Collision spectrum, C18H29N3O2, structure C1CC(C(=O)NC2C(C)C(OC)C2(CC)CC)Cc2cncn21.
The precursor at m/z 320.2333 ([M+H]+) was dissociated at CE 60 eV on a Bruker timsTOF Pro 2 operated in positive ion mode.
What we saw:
67.0547,3 [C5H7+] 77.0389,12 79.0546,2 [C6H7+] 81.0451,17 [C4H5N2+] 81.0701,5 [C6H9+] 94.0654,25 [C6H8N+] 104.0499,14 [C7H6N+] 106.0533,3 [C6H6N2+] 119.0609,7 [C7H7N2+] 121.0765,100 [C7H9N2+] 149.0716,10 [C8H9N2O+] 166.0987,6 [C8H12N3O+] 206.1287,13 [C11H16N3O+] 248.1754,4 [C14H22N3O+]
Collision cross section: 187.1
